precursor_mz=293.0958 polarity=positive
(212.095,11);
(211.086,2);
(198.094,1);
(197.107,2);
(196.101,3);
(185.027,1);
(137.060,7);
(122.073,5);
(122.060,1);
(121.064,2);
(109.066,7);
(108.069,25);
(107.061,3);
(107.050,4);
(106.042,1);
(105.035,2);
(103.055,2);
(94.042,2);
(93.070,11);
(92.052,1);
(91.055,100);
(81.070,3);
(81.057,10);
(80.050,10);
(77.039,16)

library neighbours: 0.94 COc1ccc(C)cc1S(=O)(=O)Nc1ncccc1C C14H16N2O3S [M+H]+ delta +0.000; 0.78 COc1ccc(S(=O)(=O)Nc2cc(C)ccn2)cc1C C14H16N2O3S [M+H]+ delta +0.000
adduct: [M+H]+
candidate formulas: C14H16N2O3S (+1.2 ppm), C10H20F3O2PS (+3.9 ppm), C12H13FN6S (-7.3 ppm); 47 CHNOPSFCl formulas within 10 ppm
formula: C14H16N2O3S
precursor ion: C14H17N2O3S+
groups: methoxy, sulfonamide, benzene ring, pyridine
smiles: c1(NS(=O)(=O)c2cc(C)ccc2OC)cc(C)ccn1
instrument: Bruker timsTOF Pro 2
collision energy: 40 eV
ccs: 163.1
